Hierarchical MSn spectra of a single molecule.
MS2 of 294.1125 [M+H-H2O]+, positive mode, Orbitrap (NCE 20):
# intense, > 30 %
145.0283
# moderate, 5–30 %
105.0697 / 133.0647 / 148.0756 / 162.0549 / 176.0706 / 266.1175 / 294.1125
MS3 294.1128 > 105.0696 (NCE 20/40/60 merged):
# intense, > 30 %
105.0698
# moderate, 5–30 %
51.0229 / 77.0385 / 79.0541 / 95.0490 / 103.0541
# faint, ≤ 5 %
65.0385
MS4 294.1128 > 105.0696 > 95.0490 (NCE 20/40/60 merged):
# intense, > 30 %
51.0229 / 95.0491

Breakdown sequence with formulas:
C18H16NO3+ -(C10H7NO3)-> C8H9+
1. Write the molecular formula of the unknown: C18H17NO4
2. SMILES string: O=C(NCC(O)(c1ccco1)C1CC1)c1cc2ccccc2o1
